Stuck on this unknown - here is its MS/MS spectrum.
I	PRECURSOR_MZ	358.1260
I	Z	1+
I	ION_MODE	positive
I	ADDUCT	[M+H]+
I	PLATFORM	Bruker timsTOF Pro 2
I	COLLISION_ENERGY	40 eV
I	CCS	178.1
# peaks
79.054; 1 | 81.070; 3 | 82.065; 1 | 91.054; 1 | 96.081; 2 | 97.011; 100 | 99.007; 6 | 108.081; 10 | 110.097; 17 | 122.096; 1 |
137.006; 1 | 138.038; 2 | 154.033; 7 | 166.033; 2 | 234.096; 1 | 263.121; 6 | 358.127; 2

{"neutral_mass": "357.1181", "precursor_ion": "C15H24N3O3S2+", "formula": "C15H23N3O3S2", "rdbe": "6", "groups": "amide; secondary amine; sulfonamide; piperidine; thiophene", "smiles": "O=S(=O)(CC(=O)N(Cc1ccsc1)C1CC12CCNCC2)NC"}
